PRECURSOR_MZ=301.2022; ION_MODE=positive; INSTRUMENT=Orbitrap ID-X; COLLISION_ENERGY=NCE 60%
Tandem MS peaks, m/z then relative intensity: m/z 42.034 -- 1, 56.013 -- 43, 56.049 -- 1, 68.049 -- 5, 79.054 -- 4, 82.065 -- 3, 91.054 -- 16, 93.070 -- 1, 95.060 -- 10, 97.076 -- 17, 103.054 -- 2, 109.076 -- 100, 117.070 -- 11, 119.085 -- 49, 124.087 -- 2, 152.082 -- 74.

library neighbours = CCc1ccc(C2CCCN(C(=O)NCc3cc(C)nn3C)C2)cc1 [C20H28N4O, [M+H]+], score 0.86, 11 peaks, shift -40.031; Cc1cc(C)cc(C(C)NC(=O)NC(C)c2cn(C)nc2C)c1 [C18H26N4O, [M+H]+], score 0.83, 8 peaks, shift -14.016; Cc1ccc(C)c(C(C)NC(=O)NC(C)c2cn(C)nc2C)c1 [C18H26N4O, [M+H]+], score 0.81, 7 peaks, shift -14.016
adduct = [M+H]+
formula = C17H24N4O
diagnostic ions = 91.054 = benzyl/tropylium
smiles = Cc1ccc(C(C)N(C)C(=O)NCc2cc(C)nn2C)cc1
